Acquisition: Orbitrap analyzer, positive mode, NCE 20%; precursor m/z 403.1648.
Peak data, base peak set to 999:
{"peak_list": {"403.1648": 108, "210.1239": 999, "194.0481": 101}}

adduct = [M+H]+
formula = C19H23ClN6O2
precursor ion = C19H24ClN6O2+
fragments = 210.1239 C10H16N3O2+, 194.0481 C9H9ClN3+
smiles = Cn1c(CN2CCC(C3(C)NC(=O)NC3=O)CC2)nnc1-c1ccc(Cl)cc1
